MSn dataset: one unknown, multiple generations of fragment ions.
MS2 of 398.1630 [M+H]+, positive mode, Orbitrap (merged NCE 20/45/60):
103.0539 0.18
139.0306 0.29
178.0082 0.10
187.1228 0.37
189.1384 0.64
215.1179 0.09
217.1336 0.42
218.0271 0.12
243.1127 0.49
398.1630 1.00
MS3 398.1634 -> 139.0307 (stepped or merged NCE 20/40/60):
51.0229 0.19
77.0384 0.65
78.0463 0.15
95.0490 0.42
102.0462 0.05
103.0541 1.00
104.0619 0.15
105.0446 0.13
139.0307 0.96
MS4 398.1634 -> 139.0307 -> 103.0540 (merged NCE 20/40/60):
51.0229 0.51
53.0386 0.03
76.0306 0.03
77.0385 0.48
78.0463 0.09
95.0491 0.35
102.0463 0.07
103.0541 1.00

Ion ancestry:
C22H25ClN3O2+ -(C14H17N3O2)-> C8H8Cl+ -(ClH)-> C8H7+
formula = C22H24ClN3O2
smiles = CN1C(=O)C2CCCCN2c2ccc(C(=O)NCCc3ccc(Cl)cc3)cc21
name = N-[2-(4-CHLOROPHENYL)ETHYL]-5-METHYL-6-OXO-5H,6H,6AH,7H,8H,9H,10H-PYRIDO[1,2-A]QUINOXALINE-3-CARBOXAMIDE
